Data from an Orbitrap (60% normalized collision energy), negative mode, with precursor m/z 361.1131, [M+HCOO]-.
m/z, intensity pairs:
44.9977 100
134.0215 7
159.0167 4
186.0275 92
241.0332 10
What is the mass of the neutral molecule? 316.1147
Which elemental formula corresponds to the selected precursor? C14H16F3N4O4-
What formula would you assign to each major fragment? 44.9977 CHO2-
Identify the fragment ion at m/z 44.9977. CHO2-
What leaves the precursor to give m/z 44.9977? C13H15F3N4O2
From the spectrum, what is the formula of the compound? C13H15F3N4O2
Rings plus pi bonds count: 7
functional_groups: carbamate; pyridine; trifluoromethyl
Structure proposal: CC(C)(C)OC(=O)NCc1nnc2cc(C(F)(F)F)ccn12
Title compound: tert-butyl n-{[7-(trifluoromethyl)-[1,2,4]triazolo[4,3-a]pyridin-3-yl]methyl}carbamate
